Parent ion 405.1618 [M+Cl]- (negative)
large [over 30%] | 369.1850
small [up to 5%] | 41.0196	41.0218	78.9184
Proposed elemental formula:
C18H30N2O4S
Suggested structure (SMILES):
C1CC(NC(=O)C2CCCC2)CCC1C(=O)NS(=O)(=O)CC1CCC1
Which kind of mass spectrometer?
Orbitrap ID-X
Collision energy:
15% (normalized)
